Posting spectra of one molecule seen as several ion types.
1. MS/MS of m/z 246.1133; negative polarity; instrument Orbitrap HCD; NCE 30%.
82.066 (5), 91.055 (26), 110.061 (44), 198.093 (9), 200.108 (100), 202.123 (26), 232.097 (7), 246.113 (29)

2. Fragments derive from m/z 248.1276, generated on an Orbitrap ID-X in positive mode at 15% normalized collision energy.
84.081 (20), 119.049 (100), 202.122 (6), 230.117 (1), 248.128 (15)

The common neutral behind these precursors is 247.1206 from 246.1133 as [M-H]-; 247.1203 from 248.1276 as [M+H]+.
- What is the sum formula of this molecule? C14H17NO3
- Major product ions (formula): from the [M-H]- precursor, 202.123 C13H16NO-; 200.108 C13H14NO-; 198.093 C13H12NO-; 110.061 C6H8NO-; 91.055 C7H7-
- Structural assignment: Cc1ccc(C(=O)N2CCCCC2C(=O)O)cc1
- Give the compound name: 1-(4-METHYLBENZOYL)PIPERIDINE-2-CARBOXYLIC ACID
